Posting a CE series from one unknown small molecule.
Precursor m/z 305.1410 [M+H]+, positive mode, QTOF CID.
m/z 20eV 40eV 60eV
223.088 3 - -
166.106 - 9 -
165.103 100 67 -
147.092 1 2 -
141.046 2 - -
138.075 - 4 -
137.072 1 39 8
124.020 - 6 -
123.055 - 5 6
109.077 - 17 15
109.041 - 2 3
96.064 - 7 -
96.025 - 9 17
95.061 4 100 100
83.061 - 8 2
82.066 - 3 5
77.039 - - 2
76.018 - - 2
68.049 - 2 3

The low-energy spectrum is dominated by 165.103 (C9H13N2O+), the high-energy spectrum by 95.061 (C5H7N2+).
Annotated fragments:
165.103 C9H13N2O+; 109.077 C6H9N2+; 96.025 C5H3FN+; 95.061 C5H7N2+
Best-fit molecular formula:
C15H17FN4O2
Structure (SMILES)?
Cn1cc(C2OCCCC2NC(=O)c2ccc(F)cn2)cn1
